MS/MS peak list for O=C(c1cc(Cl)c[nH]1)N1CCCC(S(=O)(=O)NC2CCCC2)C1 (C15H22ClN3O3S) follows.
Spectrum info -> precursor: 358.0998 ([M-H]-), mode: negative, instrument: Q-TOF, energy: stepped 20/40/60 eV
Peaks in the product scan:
m/z 63.9635/0.082[O2S-] 64.9710/0.055[HO2S-] 99.9967/0.074 143.0021/0.276[C5H4ClN2O-] 148.0441/0.419[C5H10NO2S-] 209.0490/0.381[C10H10ClN2O-] 211.0640/0.027[C10H12ClN2O-] 231.1172/0.056[C10H19N2O2S-] 273.0109/0.080[C10H10ClN2O3S-] 358.1004/1.000[C15H21ClN3O3S-].
